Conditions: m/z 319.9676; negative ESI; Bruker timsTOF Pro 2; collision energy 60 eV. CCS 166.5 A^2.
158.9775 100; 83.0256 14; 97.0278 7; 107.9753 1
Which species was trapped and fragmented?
[M-H]-
Formula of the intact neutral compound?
C10H9Cl2N3O3S
State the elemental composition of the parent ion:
C10H8Cl2N3O3S-
Assign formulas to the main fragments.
158.9775 C7H5Cl2-; 83.0256 C3H3N2O-
Rings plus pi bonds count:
7
Identity:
1-(2,4-dichlorophenyl)-N-(5-methyl-1,2,4-oxadiazol-3-yl)methanesulfonamide
What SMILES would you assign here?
Cc1nc(NS(=O)(=O)Cc2ccc(Cl)cc2Cl)no1
